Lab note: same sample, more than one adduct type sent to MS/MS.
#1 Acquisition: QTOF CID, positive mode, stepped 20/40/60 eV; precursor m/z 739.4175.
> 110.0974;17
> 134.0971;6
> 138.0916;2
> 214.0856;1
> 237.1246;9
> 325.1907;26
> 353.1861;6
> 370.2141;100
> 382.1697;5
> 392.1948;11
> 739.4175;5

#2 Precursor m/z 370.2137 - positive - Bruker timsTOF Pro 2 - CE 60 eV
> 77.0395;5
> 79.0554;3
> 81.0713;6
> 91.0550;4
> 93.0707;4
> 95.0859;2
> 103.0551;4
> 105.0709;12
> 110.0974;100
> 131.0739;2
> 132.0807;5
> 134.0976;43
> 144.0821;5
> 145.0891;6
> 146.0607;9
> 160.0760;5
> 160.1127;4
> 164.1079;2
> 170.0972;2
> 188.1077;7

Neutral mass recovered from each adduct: 369.2051 from 739.4175 as [2M+H]+; 369.2064 from 370.2137 as [M+H]+.
Formula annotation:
C21H27N3O3
Major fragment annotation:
from the [2M+H]+ precursor, 370.2141 C21H28N3O3+; 325.1907 C20H25N2O2+; 237.1246 C12H17N2O3+; 134.0971 C9H12N+; 110.0974 C7H12N+
Top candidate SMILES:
Cc1cccc(N2CC(C(=O)N3CC4CCCC4C3C(N)=O)CC2=O)c1C
